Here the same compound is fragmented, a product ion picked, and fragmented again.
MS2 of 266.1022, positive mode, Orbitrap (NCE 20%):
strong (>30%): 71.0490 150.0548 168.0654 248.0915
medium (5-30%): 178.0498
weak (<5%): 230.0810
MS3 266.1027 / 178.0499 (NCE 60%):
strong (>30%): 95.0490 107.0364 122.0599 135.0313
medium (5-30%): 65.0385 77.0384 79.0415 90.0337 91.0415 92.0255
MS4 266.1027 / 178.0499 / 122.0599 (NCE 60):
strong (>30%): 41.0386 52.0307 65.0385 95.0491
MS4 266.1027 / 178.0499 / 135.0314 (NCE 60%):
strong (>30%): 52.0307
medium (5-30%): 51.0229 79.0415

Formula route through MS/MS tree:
C13H16NO5+, minus C4H8O2 gives C9H8NO3+, minus C2O2 gives C7H8NO+
C13H16NO5+, minus C4H8O2 gives C9H8NO3+, minus C2H3O gives C7H5NO2+
1. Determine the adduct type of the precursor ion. [M+H]+
2. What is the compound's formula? C13H15NO5
3. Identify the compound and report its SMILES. c1cc(OC)cc(C(=O)O)c1NC(=O)C1CCCO1
4. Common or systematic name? 5-methoxy-2-[(2S)-oxolane-2-amido]benzoic acid
